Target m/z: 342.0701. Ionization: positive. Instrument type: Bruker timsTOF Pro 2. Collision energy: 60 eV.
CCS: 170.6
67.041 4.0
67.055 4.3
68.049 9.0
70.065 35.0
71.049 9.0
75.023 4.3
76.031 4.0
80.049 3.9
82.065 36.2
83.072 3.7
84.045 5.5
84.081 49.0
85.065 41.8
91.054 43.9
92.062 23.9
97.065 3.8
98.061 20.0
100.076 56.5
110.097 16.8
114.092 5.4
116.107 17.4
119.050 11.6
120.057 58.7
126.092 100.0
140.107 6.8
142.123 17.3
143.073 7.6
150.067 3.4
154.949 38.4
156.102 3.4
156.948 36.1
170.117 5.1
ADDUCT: [M+H]+
FORMULA: C15H20BrNO3
SMILES: COCC1CCN(C(=O)C(C)Oc2cccc(Br)c2)C1
